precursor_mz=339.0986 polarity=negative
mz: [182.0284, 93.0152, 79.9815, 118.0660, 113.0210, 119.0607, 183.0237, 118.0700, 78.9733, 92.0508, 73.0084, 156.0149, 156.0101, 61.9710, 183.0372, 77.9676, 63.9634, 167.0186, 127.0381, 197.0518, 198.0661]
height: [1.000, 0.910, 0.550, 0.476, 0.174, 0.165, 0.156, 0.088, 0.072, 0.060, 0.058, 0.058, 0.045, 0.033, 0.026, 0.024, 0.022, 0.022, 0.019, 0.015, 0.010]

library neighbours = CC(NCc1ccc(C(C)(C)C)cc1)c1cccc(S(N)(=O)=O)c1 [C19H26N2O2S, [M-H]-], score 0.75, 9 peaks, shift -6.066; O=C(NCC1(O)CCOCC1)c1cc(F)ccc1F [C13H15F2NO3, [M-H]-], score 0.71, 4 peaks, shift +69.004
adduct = [M-H]-
formula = C16H18F2N2O2S
fragments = 183.0237 C7H7N2O2S-; 182.0284 C8H8NO2S-; 113.0210 C6H3F2-; 79.9815 H2NO2S-; 78.9733 HNO2S-
groups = secondary amine; sulfonamide; benzene ring; aryl fluoride
name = 3-(1-{[(2,5-difluorophenyl)methyl]amino}propyl)benzene-1-sulfonamide
smiles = CCC(NCc1cc(F)ccc1F)c1cccc(S(N)(=O)=O)c1
instrument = Bruker timsTOF Pro 2
collision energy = 60 eV
ccs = 180.9
